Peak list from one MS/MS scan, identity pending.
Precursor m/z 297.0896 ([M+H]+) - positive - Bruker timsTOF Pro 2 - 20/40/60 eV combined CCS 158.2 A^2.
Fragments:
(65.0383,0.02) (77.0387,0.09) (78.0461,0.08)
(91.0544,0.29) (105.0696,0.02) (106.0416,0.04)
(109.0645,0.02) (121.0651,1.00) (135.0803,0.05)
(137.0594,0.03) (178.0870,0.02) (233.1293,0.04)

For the [M+H]+ case the neutral comes to 297.0896 - 1.0073 = 296.0823 Da.
Accurate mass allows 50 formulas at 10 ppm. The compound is C13H16N2O4S (-2.5 ppm, 7 rings plus double bonds).
Going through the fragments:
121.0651 C8H9O+, loss of C5H8N2O3S
106.0416 C7H6O+, loss of C6H11N2O3S
91.0544 C7H7+, loss of C6H10N2O4S; benzyl/tropylium
78.0461 C6H6+, loss of C7H11N2O4S
77.0387 C6H5+, loss of C7H12N2O4S; phenyl
Annotated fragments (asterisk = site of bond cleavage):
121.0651 *Cc1cccc(OC)c1
106.0416 *c1cccc(OC)c1
91.0544 *Cc1cccc(*)c1
78.0461 *c1cccc(*)c1
So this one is 3-ethyl-5-{[(3-methoxyphenyl)methanesulfonyl]methyl}-1,2,4-oxadiazole, C13H16N2O4S, with SMILES CCc1noc(CS(=O)(=O)Cc2cccc(OC)c2)n1.
Some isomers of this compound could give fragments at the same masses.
